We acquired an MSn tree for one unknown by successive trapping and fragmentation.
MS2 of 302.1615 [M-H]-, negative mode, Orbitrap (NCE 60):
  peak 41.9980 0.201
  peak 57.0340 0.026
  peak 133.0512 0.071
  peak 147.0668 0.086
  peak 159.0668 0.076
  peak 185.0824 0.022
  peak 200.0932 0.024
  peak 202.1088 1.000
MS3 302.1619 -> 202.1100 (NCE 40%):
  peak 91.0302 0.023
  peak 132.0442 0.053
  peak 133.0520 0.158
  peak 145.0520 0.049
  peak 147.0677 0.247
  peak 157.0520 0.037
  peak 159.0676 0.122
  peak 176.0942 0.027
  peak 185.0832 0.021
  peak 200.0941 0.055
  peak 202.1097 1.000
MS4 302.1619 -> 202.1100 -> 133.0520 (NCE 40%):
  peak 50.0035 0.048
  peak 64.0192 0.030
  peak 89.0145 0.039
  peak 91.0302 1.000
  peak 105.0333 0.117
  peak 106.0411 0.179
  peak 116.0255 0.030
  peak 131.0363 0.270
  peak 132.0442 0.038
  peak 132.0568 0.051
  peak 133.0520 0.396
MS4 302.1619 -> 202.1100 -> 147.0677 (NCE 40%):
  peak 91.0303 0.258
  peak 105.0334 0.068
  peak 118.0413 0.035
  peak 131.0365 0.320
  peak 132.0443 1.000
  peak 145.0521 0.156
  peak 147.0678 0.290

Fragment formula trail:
C15H20N5O2- -(C5H8O2)-> C10H12N5- -(C4H7N)-> C6H5N4-
C15H20N5O2- -(C5H8O2)-> C10H12N5- -(C3H5N)-> C7H7N4-
Question: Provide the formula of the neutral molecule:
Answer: C15H21N5O2
Question: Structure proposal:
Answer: CC(C)(C)OC(=O)N1CCN(c2ncnc3cc[nH]c23)CC1
